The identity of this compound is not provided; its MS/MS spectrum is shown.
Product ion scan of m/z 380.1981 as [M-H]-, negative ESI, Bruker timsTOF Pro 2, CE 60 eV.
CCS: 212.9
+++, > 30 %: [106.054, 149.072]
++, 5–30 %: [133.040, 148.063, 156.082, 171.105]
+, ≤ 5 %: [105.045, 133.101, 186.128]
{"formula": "C22H27N3O3", "smiles": "C(C)(=O)Nc1ccc(NC(=O)C(C)NC(=O)c2ccc(C(C)(C)C)cc2)cc1"}
